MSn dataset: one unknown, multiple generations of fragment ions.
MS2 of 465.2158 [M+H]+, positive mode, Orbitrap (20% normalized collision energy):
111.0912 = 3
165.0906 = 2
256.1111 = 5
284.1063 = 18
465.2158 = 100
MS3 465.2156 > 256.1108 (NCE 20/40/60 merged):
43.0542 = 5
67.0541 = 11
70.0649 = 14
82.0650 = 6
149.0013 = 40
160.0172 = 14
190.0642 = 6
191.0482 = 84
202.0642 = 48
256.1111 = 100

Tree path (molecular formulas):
C22H33N4O5S+ -(C11H15NO3)-> C11H18N3O2S+
{"formula": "C22H32N4O5S", "smiles": "COc1ccc(CCNC(=O)C2CCN(S(=O)(=O)c3cn(C(C)C)cn3)CC2)cc1OC", "name": "N-[2-(3,4-DIMETHOXYPHENYL)ETHYL]-1-{[1-(PROPAN-2-YL)-1H-IMIDAZOL-4-YL]SULFONYL}PIPERIDINE-4-CARBOXAMIDE"}
